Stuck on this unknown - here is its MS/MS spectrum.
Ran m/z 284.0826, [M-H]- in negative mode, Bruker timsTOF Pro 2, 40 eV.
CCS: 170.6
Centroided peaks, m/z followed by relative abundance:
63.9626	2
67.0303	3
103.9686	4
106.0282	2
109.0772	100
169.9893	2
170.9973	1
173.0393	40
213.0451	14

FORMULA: C10H15N5O3S
NAME: N-(5-ethyl-1,2,4-oxadiazol-3-yl)-1-(propan-2-yl)-1H-imidazole-4-sulfonamide
SMILES: CCc1nc(NS(=O)(=O)c2cn(C(C)C)cn2)no1
